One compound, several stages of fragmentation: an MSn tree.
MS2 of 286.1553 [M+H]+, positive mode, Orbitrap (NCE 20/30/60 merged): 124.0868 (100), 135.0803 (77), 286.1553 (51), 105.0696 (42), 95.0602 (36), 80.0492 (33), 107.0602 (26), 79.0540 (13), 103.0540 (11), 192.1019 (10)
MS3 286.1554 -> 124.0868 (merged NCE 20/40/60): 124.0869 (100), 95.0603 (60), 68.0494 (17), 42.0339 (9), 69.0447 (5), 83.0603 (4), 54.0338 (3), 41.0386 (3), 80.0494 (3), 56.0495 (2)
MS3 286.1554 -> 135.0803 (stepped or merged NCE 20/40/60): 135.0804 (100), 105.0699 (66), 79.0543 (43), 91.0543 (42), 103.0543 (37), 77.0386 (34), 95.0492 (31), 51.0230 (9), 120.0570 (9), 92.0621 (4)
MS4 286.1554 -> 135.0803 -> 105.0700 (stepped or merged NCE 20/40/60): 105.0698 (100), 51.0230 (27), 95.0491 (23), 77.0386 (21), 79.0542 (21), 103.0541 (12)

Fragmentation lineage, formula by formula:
C16H20N3O2+ -(C10H10O2)-> C6H10N3+
C16H20N3O2+ -(C7H9N3O)-> C9H11O+ -(CH2O)-> C8H9+
FORMULA: C16H19N3O2
NAME: 2-(3-methoxyphenyl)-1-{1H,4H,5H,6H,7H-pyrazolo[4,3-c]pyridin-5-yl}propan-1-one
SMILES: COc1cccc(C(C)C(=O)N2CCc3[nH]ncc3C2)c1
